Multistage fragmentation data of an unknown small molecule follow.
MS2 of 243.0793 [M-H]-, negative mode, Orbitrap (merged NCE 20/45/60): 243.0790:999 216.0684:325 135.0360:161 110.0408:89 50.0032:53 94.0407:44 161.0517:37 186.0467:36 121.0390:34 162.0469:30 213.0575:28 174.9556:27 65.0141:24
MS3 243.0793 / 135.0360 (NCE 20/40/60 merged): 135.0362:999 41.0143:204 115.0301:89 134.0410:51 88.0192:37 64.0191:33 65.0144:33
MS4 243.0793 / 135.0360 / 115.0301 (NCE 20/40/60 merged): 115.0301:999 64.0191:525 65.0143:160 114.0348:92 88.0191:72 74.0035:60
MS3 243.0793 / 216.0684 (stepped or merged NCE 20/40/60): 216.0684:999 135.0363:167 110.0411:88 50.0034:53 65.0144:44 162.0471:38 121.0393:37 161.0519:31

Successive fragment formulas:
C11H8FN6-, minus CHN gives C10H7FN5-
What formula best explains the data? C11H9FN6
Is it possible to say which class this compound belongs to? Pyrazolo3,4-dpyrimidines
SMILES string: N(c1ccc(F)cc1)c1[nH]nc2ncnc(N)c12
